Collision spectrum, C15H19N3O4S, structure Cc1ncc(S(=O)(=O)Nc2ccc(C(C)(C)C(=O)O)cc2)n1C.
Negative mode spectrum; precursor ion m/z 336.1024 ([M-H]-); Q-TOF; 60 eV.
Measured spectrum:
m/e | RelativeIntensity | Annotation
80.038 | 7 | C4H4N2-
91.043 | 48 | C6H5N-
92.051 | 10 | C6H6N-
95.061 | 100 | C5H7N2-
96.033 | 4 | 
131.074 | 24 | C9H9N-
132.082 | 7 | C9H10N-
155.004 | 6 | C6H5NO2S-
159.024 | 19 | 
170.072 | 13 | 
171.080 | 43 | 
210.105 | 6 | 
211.111 | 11 | 
250.066 | 61 | C11H12N3O2S-
276.081 | 32 | C13H14N3O2S-
290.098 | 86 | C14H16N3O2S-
CCS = 180.2
